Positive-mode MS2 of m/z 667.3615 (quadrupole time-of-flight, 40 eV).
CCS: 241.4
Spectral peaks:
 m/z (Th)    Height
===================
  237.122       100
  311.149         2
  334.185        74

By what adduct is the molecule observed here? [2M+H]+
Empirical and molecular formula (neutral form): C14H22F3N5O
